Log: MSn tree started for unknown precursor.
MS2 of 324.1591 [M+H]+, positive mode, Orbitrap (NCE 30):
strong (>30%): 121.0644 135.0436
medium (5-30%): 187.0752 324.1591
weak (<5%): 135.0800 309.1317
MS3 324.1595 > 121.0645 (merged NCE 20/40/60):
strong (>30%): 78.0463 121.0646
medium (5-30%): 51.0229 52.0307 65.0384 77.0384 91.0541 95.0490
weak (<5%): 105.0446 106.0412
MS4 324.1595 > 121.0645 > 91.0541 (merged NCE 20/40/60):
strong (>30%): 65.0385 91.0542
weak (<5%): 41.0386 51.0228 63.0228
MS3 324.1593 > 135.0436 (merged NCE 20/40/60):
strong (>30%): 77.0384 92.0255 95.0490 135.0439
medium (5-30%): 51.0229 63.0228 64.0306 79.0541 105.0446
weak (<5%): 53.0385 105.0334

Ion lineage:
C20H22NO3+ -(C12H13NO2)-> C8H9O+ -(CH2O)-> C7H7+
C20H22NO3+ -(C12H15NO)-> C8H7O2+
Q: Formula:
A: C20H21NO3
Q: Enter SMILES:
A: COc1ccc(CNC(=O)c2oc3c(C)c(C)ccc3c2C)cc1
